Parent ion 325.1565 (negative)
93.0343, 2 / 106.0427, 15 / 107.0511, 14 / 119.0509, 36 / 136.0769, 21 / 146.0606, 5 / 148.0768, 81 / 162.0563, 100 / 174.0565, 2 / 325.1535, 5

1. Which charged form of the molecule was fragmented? [M-H]-
2. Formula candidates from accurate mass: C19H22N2O3 (+2.3 ppm), C13H24F2N2O5 (-4.8 ppm), C11H27ClN6OS (-5.5 ppm), C14H20F2N6O (-8.9 ppm), C12H27N2O6P (+9.5 ppm); 39 CHNOPSFCl formulas within 10 ppm
3. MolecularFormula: C19H22N2O3
4. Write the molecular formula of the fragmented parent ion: C19H21N2O3-
5. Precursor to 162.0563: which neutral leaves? C10H13NO
6. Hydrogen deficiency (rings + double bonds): 10
7. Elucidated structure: COc1ccccc1C1CC1NC(=O)NCCc1cccc(O)c1
8. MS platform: Bruker timsTOF Pro 2
9. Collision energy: stepped 20/40/60 eV
10. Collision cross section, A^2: 176.9
